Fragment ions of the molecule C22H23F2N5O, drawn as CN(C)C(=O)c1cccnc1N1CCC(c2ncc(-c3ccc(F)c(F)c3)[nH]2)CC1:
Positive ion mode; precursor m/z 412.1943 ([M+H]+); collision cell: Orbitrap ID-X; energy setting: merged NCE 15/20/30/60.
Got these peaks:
strong (>30%): 187.0864 [C11H11N2O+] 169.0759 [C11H9N2+] 412.1943 [C22H24F2N5O+] 367.1360 [C20H17F2N4O+]
medium (5-30%): 161.0707 [C9H9N2O+] 233.0884 [C13H11F2N2+] 135.0550 [C7H7N2O+] 121.0394 [C6H5N2O+] 245.0883 [C14H11F2N2+] 159.0914 [C10H11N2+] 154.0460 108.0442 [C6H6NO+] 349.1256 [C20H15F2N4+] 133.0758 [C8H9N2+] 219.0729 [C12H9F2N2+] 159.0551 [C9H7N2O+]
